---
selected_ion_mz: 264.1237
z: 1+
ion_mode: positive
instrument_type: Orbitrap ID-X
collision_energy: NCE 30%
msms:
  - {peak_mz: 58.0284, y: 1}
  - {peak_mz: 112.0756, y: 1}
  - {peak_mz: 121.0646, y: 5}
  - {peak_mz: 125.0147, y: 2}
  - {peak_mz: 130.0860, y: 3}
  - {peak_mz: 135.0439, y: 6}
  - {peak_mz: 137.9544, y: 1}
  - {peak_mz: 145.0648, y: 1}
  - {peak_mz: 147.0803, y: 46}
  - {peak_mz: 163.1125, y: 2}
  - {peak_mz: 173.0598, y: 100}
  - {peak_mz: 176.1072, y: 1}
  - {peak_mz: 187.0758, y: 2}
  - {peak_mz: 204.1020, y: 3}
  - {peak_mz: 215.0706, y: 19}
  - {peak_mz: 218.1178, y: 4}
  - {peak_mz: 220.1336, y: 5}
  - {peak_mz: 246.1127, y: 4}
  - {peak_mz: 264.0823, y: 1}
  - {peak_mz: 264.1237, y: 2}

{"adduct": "[M+H]+", "formula": "C14H17NO4", "groups": "carboxylic acid, lactam, methoxy, benzene ring", "smiles": "COc1ccc(C2C(C(=O)O)CCC(=O)N2C)cc1"}
